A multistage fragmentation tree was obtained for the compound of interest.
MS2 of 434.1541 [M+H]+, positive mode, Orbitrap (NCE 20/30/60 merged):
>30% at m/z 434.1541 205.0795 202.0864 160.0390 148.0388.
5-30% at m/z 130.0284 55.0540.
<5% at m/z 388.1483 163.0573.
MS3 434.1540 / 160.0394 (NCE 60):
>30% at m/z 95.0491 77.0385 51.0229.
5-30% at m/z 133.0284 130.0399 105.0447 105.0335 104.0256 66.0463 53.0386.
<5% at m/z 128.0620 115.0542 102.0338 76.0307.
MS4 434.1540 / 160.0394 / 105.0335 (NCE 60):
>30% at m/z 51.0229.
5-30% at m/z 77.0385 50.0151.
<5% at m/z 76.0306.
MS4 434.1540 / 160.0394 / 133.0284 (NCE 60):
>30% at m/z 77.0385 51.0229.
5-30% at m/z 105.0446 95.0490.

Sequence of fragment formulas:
C24H24N3O3S+, minus C15H18N2OS gives C9H6NO2+, minus C2HNO gives C7H5O+
C24H24N3O3S+, minus C15H18N2OS gives C9H6NO2+, minus CHN gives C8H5O2+
What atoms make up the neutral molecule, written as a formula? C24H23N3O3S
Which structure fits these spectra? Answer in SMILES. Cc1ccc(-c2nc(NC(=O)C(C(C)C)N3C(=O)c4ccccc4C3=O)sc2C)cc1
